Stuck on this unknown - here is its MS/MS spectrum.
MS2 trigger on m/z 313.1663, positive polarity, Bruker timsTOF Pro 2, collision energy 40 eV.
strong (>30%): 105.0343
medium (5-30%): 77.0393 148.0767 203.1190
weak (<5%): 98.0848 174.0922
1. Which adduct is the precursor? [M+H]+
2. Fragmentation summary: 203.1190 C12H15N2O+; 148.0767 C9H10NO+; 105.0343 C7H5O+
3. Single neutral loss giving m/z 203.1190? C5H6N2O
4. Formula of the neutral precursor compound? C17H20N4O2
5. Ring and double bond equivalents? 10
6. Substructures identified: amide, tertiary amine, benzene ring, piperazine
7. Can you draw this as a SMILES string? O=C(c1ccccc1)N1CCN(Cc2nc(C3CC3)no2)CC1
8. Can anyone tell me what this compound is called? 1-benzoyl-4-[(3-cyclopropyl-1,2,4-oxadiazol-5-yl)methyl]piperazine
